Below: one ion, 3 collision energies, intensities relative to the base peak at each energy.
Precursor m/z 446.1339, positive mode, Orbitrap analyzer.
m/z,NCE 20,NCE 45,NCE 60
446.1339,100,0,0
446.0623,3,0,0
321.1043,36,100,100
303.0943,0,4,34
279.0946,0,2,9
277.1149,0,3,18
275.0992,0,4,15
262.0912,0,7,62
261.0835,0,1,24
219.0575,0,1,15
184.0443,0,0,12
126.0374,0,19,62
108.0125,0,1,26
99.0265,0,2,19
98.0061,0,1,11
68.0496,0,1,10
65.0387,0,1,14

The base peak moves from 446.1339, C26H25NO2PS+, at the lowest energy to 321.1043, C20H18O2P+, at the highest.
Name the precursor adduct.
[M]+
Product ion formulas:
321.1043 C20H18O2P+, 303.0943 C20H16OP+, 277.1149 C19H18P+, 275.0992 C19H16P+, 261.0835 C18H14P+, 126.0374 C6H8NS+, 98.0061 C4H4NS+
Neutral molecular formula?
C26H25NO2PS+
Deduced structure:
Cc1ncsc1CCOC(=O)C[P+](c1ccccc1)(c1ccccc1)c1ccccc1
